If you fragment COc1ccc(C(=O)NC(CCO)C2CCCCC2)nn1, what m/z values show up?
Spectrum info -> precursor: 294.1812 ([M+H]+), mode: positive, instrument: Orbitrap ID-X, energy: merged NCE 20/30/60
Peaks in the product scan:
Intense (30-100%): 81.070 [C6H9+] 154.061 [C6H8N3O2+] 155.045
Moderate (5-30%): 67.054 [C5H7+] 79.054 [C6H7+] 95.085 [C7H11+] 123.117 [C9H15+] 127.050 140.143 [C9H18N+] 276.171 [C15H22N3O2+] 294.181 [C15H24N3O3+]
Faint (0-5%): 53.038 [C4H5+] 55.054 [C4H7+] 70.029 [C3H4NO+] 82.028 [C4H4NO+] 136.051 [C6H6N3O+]
